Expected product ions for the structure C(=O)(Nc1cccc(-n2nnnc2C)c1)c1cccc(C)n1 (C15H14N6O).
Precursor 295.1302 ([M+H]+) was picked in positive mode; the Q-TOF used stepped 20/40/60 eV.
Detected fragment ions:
#MZ height
65.0389 0.09
92.0501 1.00
120.0451 0.10
131.0612 0.11
249.1136 0.28
250.1084 0.10
252.1126 0.13
295.1302 0.13
Ion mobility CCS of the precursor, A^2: 175.8
